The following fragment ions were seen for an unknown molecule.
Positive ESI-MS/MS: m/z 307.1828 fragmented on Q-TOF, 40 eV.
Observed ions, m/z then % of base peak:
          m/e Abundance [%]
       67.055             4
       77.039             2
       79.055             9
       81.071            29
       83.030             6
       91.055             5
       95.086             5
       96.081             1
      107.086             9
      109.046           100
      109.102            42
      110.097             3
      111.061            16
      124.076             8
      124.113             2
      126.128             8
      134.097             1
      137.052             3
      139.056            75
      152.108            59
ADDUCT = [M+H]+
FORMULA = C17H23FN2O2
GROUPS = methoxy, urea, benzene ring, piperidine, aryl fluoride
SMILES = C1CCC12CCN(C(=O)NCc1cc(F)ccc1OC)CC2
